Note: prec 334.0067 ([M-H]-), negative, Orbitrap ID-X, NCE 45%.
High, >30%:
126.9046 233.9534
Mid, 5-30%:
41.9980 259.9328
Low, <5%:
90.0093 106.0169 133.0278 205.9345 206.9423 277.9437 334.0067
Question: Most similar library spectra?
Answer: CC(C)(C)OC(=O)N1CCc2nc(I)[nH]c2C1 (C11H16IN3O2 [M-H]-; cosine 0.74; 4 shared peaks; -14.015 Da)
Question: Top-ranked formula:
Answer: C10H14IN3O2
Question: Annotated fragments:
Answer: 277.9437 C6H5IN3O2-; 259.9328 C6H3IN3O-; 233.9534 C5H5IN3-; 205.9345 C4H3IN2-; 133.0278 C6H3N3O-; 126.9046 I-; 41.9980 CNO-
Question: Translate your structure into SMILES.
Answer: CC(C)(C)OC(=O)N1Cc2[nH]nc(I)c2C1
